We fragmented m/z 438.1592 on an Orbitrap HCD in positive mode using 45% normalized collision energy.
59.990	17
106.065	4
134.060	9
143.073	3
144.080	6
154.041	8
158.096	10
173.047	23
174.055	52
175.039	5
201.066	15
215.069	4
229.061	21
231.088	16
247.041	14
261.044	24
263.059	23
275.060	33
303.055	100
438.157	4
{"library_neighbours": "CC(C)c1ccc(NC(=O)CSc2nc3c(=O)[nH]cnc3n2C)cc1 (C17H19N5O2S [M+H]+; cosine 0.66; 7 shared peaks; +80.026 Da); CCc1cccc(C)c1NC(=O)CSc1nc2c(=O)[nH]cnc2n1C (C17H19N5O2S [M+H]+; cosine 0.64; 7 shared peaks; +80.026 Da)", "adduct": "[M+H]+", "neutral_mass": "437.1522", "formula": "C22H23N5O3S", "precursor_ion": "C22H24N5O3S+", "fragments": "303.055 C13H11N4O3S+, 275.060 C12H11N4O2S+, 261.044 C11H9N4O2S+", "name": "2-{[4-amino-5-(7-methoxy-1-benzofuran-2-yl)-4H-1,2,4-triazol-3-yl]sulfanyl}-N-[2-(propan-2-yl)phenyl]acetamide", "smiles": "COc1cccc2cc(-c3nnc(SCC(=O)Nc4ccccc4C(C)C)n3N)oc12"}
